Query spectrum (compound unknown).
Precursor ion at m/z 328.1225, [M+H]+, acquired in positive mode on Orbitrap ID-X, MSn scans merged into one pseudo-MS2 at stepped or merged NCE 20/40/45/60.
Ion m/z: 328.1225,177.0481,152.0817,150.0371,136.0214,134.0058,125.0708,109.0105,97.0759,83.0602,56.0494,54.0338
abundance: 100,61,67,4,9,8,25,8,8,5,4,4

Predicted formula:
C16H17N5OS
Putative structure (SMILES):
COc1nccnc1N1CCN(c2nsc3ccccc23)CC1
